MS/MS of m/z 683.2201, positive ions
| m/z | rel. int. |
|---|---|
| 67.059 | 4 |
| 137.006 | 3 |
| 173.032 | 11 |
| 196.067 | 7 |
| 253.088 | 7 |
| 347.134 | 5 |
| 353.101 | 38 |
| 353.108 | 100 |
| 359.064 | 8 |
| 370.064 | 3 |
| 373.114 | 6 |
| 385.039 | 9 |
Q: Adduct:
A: [2M+Na]+
Q: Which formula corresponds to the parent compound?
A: C16H18N4O2S
Q: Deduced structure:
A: c1(C(N)=O)ccc(C(=O)Nc2nc3c(s2)CCCCCC3)nc1
Q: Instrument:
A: Bruker timsTOF Pro 2
Q: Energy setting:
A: 60 eV
Q: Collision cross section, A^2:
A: 273.9
